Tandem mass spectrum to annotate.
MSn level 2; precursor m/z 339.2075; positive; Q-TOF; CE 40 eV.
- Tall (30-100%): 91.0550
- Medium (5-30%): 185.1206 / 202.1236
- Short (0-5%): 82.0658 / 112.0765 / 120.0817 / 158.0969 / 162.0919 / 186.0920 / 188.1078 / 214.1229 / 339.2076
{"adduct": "[M+H]+", "formula": "C21H26N2O2", "smiles": "Cc1ccc(CO)cc1NC(=O)CC1CCN(Cc2ccccc2)C1"}
